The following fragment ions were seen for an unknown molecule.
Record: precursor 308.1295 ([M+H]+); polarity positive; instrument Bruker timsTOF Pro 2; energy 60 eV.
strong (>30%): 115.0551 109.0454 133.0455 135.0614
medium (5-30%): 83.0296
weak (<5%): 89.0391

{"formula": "C16H18FNO4", "smiles": "O=C(O)CC1CN(C(=O)C2(c3cccc(F)c3)CC2)CCO1"}
